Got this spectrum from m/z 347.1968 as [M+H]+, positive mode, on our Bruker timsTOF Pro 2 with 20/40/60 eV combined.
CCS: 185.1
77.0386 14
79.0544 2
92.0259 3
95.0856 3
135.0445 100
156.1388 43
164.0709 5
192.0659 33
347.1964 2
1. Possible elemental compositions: C19H26N2O4 (+0.8 ppm), C9H28Cl2N10 (+5.7 ppm), C19H26F4O (-7.1 ppm); 39 CHNOPSFCl formulas within 10 ppm
2. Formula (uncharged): C19H26N2O4
3. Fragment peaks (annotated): 192.0659 C10H10NO3+; 156.1388 C9H18NO+; 135.0445 C8H7O2+
4. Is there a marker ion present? 135.0445 = methylenedioxybenzyl or methoxybenzoyl; 77.0386 = phenyl
5. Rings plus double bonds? 8
6. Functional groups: amide; methoxy; benzene ring; morpholine
7. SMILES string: c1cccc(OC)c1C(=O)NCC(=O)N1CCOC2(CCCCC2)C1
